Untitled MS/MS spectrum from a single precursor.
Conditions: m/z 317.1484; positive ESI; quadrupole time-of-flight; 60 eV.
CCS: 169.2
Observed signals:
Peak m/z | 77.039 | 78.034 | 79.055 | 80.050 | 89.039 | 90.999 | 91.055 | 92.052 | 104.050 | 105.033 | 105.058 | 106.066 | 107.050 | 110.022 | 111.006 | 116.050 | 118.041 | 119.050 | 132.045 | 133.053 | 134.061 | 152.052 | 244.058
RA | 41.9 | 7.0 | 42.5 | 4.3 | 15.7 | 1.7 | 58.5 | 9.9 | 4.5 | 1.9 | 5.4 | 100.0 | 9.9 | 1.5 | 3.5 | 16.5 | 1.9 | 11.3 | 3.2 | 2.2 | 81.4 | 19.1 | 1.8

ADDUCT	[M+H]+
FORMULA	C15H19F3N2O2
GROUPS	amide, benzene ring, trifluoromethyl
SMILES	CCC(C)NC(=O)c1cccc(CNC(=O)CC(F)(F)F)c1
